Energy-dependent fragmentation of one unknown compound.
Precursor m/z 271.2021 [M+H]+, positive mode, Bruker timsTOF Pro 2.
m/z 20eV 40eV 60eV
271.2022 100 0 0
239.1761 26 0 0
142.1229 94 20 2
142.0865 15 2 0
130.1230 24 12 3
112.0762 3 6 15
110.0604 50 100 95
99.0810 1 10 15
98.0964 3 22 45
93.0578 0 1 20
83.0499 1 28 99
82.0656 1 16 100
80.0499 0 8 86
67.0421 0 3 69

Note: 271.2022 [C14H27N2O3+] is the top peak at low CE, replaced by 82.0656 [C5H8N+] once the energy is high.
formula	C14H26N2O3
smiles	COCC1(C(=O)N2CCC(C)C(OC)C2)CCNC1
